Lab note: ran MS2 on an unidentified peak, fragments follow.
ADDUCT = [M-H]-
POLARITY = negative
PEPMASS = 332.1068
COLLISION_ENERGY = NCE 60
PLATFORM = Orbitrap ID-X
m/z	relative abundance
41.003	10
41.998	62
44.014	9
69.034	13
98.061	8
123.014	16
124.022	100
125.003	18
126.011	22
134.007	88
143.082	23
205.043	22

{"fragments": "143.082 C6H11N2O2-, 134.007 C7H4NS-, 41.998 CNO-", "diagnostic_ions": "41.998 = cyanate", "formula": "C16H19N3O3S", "rdbe": "9", "name": "1-[3-(1,3-benzothiazol-2-yl)propanoyl]-4-hydroxypiperidine-4-carboxamide", "smiles": "NC(=O)C1(O)CCN(C(=O)CCc2nc3ccccc3s2)CC1"}
